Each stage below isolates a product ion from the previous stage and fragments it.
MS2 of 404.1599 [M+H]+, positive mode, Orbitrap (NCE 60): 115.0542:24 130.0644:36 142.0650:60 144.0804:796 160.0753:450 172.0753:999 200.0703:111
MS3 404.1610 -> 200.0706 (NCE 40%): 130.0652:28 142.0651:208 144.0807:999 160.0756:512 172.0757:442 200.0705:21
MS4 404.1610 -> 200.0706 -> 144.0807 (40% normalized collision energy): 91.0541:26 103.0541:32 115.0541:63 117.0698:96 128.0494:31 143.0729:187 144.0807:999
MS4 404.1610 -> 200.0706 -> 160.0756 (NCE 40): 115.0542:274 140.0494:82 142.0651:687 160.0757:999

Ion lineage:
C23H22N3O4+ -(C11H12N2O2)-> C12H10NO2+ -(C2O2)-> C10H10N+
C23H22N3O4+ -(C11H12N2O2)-> C12H10NO2+ -(C2O)-> C10H10NO+
Formula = C23H21N3O4
Smiles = c1c(C)c2ccccc2n(CC(=O)NC(Cc2c[nH]c3ccccc23)C(=O)O)c1=O
